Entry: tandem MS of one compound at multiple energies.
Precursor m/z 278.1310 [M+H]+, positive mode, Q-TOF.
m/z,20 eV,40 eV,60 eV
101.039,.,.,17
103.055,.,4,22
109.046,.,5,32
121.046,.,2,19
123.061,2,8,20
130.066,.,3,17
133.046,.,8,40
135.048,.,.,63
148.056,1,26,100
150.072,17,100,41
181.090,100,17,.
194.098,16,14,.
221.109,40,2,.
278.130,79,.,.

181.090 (C10H12FNO+) rules the low-energy spectrum, and 148.056 (C9H7FN+) rules the high-energy one.
1. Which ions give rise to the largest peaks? 194.098 C11H13FNO+, 181.090 C10H12FNO+, 150.072 C9H9FN+, 148.056 C9H7FN+, 135.048 C8H6FN+, 133.046 C9H6F+, 123.061 C8H8F+, 121.046 C8H6F+
2. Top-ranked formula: C14H16FN3O2
3. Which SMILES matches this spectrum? Cc1nonc1CN1CCOC(c2ccc(F)cc2)C1
